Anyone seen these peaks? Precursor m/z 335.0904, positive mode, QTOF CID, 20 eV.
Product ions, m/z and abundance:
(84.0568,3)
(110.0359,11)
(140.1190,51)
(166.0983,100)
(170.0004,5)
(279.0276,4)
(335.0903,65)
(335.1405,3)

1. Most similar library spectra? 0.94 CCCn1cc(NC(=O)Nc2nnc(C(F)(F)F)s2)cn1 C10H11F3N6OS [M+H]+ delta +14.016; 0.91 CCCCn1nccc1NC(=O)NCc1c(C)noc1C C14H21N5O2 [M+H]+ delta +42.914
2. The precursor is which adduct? [M+H]+
3. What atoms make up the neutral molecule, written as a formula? C11H13F3N6OS
4. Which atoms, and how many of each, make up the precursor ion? C11H14F3N6OS+
5. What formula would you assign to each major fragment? 279.0276 C7H6F3N6OS+, 170.0004 C3H3F3N3S+, 166.0983 C8H12N3O+, 140.1190 C7H14N3+, 110.0359 C4H4N3O+
6. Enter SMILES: CC(C)Cn1cc(NC(=O)Nc2nnc(C(F)(F)F)s2)cn1
7. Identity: 3-[1-(2-methylpropyl)-1H-pyrazol-4-yl]-1-[5-(trifluoromethyl)-1,3,4-thiadiazol-2-yl]urea
